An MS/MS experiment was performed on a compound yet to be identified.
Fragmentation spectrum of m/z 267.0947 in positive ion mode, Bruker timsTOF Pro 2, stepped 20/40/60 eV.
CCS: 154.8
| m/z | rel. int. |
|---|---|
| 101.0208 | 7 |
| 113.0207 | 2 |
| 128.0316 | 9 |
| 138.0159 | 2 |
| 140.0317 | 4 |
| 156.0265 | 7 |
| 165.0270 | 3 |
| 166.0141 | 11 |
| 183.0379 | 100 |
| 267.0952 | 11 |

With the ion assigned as [M+H]+, the free molecule has mass 267.0947 - 1.0073 = 266.0874.
Q: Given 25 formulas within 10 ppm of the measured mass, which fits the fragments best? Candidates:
C15H16ClFO +0.2 ppm, 69%
C8H18N4O2S2 +1.1 ppm, 73%
C13H12F2N2O2 +2.8 ppm, 93%
C8H13ClF2N6 +6.0 ppm, 81%
C6H9F3N8O +8.6 ppm, 93%
The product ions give C13H12F2N2O2 and C6H9F3N8O the same support; formula: C13H12F2N2O2 (+2.8 ppm, RDBE 8).
Fragment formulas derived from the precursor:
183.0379 C8H5F2N2O+, loss of C5H8O
165.0270 C8H3F2N2+, loss of C5H10O2
Rough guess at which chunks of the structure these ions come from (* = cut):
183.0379 *n1cnc2cc(F)c(F)cc2c1=O
Structure: O=c1c2cc(F)c(F)cc2ncn1CC1(O)CCC1 (C13H12F2N2O2).
